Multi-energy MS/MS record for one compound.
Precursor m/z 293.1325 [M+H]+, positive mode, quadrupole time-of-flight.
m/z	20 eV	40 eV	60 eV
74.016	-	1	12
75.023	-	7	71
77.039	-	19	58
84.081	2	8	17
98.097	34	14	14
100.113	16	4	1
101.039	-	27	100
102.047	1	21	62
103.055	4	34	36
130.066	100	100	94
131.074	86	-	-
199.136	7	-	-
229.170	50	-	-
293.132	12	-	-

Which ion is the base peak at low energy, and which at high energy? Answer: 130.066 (C9H8N+) and 101.039 (C8H5+), respectively.
Q: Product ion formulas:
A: 131.074 C9H9N+; 130.066 C9H8N+; 103.055 C8H7+; 102.047 C8H6+; 101.039 C8H5+; 100.113 C6H14N+; 98.097 C6H12N+; 84.081 C5H10N+
Q: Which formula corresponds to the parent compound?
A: C15H20N2O2S
Q: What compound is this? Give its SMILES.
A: C#Cc1cccc(N(C)S(=O)(=O)N2CCCC(C)C2)c1
